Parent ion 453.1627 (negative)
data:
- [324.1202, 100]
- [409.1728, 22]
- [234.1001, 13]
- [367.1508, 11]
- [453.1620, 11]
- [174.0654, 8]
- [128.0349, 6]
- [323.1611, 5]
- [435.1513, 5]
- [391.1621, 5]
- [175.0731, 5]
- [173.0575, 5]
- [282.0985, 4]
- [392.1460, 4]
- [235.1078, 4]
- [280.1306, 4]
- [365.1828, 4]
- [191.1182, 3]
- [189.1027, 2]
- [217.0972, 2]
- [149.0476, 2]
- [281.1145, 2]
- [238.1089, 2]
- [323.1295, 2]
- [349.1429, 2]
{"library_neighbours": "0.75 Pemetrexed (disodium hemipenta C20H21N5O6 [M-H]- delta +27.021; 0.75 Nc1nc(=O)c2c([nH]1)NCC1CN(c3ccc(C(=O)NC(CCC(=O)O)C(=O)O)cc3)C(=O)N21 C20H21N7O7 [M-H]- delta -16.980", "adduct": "[M-H]-", "formula": "C20H22N8O5", "precursor_ion": "C20H21N8O5-", "neutral_losses": "H2O (water) to 435.1513; CO2 (carbon dioxide) to 409.1728", "rdbe": "14", "groups": "carboxylic acid, amide, aniline nitrogen, benzene ring, pyrimidine", "smiles": "CN(Cc1cnc2nc(N)nc(N)c2n1)c1ccc(C(=O)NC(CCC(=O)O)C(=O)O)cc1", "name": "methotrexate", "instrument": "Orbitrap ID-X", "collision_energy": "NCE 30%"}
